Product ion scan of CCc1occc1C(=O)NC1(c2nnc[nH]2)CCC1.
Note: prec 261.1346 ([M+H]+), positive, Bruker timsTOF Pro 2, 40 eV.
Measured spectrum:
- mz 78.0342 abund 3 <C5H4N+>
- mz 80.0259 abund 2 <C3H2N3+>
- mz 95.0498 abund 3 <C6H7O+>
- mz 95.0608 abund 2
- mz 107.0485 abund 4 <C7H7O+>
- mz 108.0210 abund 8 <C4H2N3O+>
- mz 122.0717 abund 19 <C6H8N3+>
- mz 123.0445 abund 100 <C7H7O2+>
Ion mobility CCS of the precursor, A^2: 160.6
